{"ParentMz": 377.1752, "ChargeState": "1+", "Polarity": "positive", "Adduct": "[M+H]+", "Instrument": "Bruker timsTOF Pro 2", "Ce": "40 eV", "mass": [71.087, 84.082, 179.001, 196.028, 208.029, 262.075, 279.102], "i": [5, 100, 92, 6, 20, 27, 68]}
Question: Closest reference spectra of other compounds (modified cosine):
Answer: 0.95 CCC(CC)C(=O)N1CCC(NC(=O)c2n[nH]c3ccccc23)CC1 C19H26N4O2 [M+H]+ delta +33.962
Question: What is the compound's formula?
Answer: C19H25ClN4O2
Question: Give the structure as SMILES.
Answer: CCC(CC)C(=O)N1CCC(NC(=O)c2n[nH]c3ccc(Cl)cc23)CC1
Question: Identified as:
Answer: 5-chloro-N-[1-(2-ethylbutanoyl)piperidin-4-yl]-1H-indazole-3-carboxamide
